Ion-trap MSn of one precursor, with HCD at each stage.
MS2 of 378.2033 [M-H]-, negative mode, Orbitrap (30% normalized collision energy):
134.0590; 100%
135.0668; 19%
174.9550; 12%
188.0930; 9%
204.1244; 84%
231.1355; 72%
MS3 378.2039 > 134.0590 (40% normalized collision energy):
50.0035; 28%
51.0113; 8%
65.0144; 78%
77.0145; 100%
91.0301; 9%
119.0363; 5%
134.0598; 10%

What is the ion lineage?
C20H24N7O- -(C14H18N3O)-> C6H6N4-
1. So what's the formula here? C20H25N7O
2. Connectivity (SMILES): CCc1ccc(NC(=O)N2CCN(c3cnn4c(CC)nnc4c3)CC2)cc1
3. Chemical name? 4-{3-ETHYL-[1,2,4]TRIAZOLO[4,3-B]PYRIDAZIN-7-YL}-N-(4-ETHYLPHENYL)PIPERAZINE-1-CARBOXAMIDE
